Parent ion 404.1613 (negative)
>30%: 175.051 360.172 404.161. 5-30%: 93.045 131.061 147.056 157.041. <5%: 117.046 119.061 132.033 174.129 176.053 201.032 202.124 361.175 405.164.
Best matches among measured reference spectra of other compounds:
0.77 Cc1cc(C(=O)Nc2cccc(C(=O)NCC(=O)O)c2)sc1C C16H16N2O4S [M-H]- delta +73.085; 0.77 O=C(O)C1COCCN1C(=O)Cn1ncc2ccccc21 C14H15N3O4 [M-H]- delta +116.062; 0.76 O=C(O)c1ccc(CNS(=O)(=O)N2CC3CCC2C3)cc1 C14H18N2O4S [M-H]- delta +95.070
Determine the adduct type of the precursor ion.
[M-H]-
Formula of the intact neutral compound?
C23H23N3O4
Determine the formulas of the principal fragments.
360.172 C22H22N3O2-; 202.124 C13H16NO-; 175.051 C9H7N2O2-; 157.041 C9H5N2O-; 147.056 C8H7N2O-; 131.061 C8H7N2-; 117.046 C7H5N2-
Q: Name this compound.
{4-oxo-4H-pyrido[1,2-a]pyrimidin-2-yl}methyl 2-oxo-1-[4-(propan-2-yl)phenyl]pyrrolidine-3-carboxylate
Structure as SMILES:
c1cccn2c(=O)cc(COC(=O)C3CCN(c4ccc(C(C)C)cc4)C3=O)nc12
Which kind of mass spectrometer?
Bruker timsTOF Pro 2
Collision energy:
stepped 20/40/60 eV
Collision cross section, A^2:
212.3
